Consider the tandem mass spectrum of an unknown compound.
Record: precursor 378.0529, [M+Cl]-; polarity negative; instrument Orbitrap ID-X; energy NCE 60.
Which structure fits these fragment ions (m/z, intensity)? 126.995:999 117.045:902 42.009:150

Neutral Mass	343.0836
Precursor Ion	C16H14Cl2N5O2-
Fragments	126.995 C6H4ClO-
Formula	C16H14ClN5O2
Rdbe	12
Groups	amide, benzene ring, aryl chloride
Smiles	O=C(COc1ccc(Cl)cc1)NCc1nnnn1-c1ccccc1
